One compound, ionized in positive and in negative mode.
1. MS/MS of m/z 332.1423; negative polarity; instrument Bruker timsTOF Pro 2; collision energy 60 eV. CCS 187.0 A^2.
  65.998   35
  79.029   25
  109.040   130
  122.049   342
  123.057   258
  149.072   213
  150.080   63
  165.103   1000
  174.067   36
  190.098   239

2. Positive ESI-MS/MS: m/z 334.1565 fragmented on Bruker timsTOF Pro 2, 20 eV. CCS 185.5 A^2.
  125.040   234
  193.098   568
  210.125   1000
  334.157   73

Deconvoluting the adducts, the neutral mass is 333.1496 from 332.1423 as [M-H]-, 333.1492 from 334.1565 as [M+H]+.
{"formula": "C17H20FN3O3", "fragments": "from the [M+H]+ precursor, 193.098 C10H13N2O2+, 125.040 C7H6FO+", "smiles": "C(NC(=O)c1c(C)nc(C(C)(C)C)[nH]c1=O)c1ccc(O)c(F)c1"}
